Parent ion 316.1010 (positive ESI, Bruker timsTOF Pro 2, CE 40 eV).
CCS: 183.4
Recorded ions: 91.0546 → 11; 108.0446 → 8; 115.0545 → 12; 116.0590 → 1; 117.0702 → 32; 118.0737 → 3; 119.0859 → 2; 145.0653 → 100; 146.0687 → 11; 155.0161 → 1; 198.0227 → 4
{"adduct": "[M+H]+", "formula": "C17H17NO3S", "diagnostic_ions": "91.0546 = benzyl/tropylium", "smiles": "CS(=O)(=O)c1ccc(NC(=O)c2ccc3c(c2)CCC3)cc1"}
